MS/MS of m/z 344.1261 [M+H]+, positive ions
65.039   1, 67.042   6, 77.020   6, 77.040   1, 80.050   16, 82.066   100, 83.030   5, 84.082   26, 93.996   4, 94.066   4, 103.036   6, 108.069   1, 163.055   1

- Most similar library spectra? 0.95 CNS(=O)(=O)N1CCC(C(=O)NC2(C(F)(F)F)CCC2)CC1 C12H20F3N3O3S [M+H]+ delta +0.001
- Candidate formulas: C9H19ClF5N5O (-2.9 ppm), C12H20F3N3O3S (+3.1 ppm), C10H20ClF2N7S (+9.0 ppm), C12H17F4N3O4 (+9.6 ppm); 68 CHNOPSFCl formulas within 10 ppm
- Empirical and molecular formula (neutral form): C12H20F3N3O3S
- Top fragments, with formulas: 103.036 C5H5F2+; 94.066 C6H8N+; 93.996 CH4NO2S+; 84.082 C5H10N+; 83.030 C5H4F+; 82.066 C5H8N+; 77.020 C3H3F2+; 67.042 C4H5N+
- Which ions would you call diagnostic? 84.082 = tetrahydropyridinium (piperidine type)
- Connectivity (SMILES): CNS(=O)(=O)N1CCC(C(=O)NC(C2CC2)C(F)(F)F)CC1
- Instrument: Bruker timsTOF Pro 2
- Collision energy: 60 eV
- CCS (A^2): 172.5
